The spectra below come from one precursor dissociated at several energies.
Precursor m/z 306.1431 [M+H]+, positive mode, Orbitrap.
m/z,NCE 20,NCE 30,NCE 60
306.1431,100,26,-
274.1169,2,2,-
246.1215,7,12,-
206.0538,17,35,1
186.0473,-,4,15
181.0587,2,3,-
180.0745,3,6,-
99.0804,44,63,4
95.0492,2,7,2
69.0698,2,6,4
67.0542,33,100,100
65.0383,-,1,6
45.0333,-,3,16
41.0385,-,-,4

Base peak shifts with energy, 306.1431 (C13H19F3N3O2+) first, then 67.0542 (C5H7+) at the top of the ramp.
- Proposed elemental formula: C13H18F3N3O2
- What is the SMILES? Cn1nc(C(F)(F)F)c(C)c1NC(=O)C1(COC)CCC1
